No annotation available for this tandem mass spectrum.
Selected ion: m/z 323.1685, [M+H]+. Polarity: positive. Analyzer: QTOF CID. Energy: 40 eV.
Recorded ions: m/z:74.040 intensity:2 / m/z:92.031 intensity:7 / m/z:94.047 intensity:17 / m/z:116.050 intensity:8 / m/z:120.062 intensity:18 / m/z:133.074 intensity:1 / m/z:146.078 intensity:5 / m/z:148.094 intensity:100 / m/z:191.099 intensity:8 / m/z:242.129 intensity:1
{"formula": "C16H20F2N4O", "groups": "tertiary amine, nitrile, urea, benzene ring, piperidine", "smiles": "N#Cc1cccc(CNC(=O)NC2CCN(CC(F)F)CC2)c1"}
